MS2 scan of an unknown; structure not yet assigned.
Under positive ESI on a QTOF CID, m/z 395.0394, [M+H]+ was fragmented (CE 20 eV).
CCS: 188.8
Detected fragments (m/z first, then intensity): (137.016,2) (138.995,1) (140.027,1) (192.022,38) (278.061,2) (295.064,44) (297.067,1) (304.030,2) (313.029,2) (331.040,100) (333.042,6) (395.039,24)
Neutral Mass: 394.0310
Precursor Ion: C18H17Cl2N2O2S+
Fragments: 331.040 C17H13Cl2N2O+; 192.022 C10H7ClNO+
Formula: C18H16Cl2N2O2S
Rdbe: 11
Groups: aniline nitrogen, benzene ring, aryl chloride
Smiles: CS(=O)Cc1ccc(Cl)c(NCc2ncc(-c3cccc(Cl)c3)o2)c1
Name: 2-chloro-N-{[5-(3-chlorophenyl)-1,3-oxazol-2-yl]methyl}-5-(methanesulfinylmethyl)aniline
